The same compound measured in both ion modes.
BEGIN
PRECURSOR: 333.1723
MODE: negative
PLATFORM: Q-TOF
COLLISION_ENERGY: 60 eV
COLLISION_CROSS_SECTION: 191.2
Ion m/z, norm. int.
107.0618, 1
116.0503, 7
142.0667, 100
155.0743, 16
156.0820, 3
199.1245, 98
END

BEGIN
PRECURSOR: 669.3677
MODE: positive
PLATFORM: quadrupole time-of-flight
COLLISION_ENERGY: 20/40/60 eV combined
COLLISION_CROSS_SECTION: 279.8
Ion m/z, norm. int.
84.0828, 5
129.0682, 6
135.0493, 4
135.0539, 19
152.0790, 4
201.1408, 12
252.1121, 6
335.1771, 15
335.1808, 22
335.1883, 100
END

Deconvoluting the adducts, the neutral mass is 334.1796 from 333.1723 as [M-H]-; 334.1802 from 669.3677 as [2M+H]+.
Question: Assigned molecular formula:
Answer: C20H22N4O
Question: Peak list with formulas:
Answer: from the [M-H]- precursor, 199.1245 C13H15N2-, 155.0743 C11H9N-, 142.0667 C10H8N-, 116.0503 C8H6N-
Question: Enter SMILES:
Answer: O=C(c1n[nH]c2c1CCC2)N1CCC(c2c[nH]c3ccccc23)CC1
